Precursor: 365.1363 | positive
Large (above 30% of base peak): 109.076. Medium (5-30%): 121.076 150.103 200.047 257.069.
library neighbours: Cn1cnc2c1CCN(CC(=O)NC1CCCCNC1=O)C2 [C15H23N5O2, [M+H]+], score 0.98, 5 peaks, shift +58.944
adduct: [M+H]+
formula: C17H21ClN4O3
fragments: 257.069 C11H14ClN2O3+, 200.047 C9H11ClNO2+, 150.103 C8H12N3+, 121.076 C7H9N2+, 109.076 C6H9N2+
smiles: COc1cc(OC)c(NC(=O)CN2CCc3c(ncn3C)C2)cc1Cl
instrument: Orbitrap ID-X
collision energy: 30% (normalized)
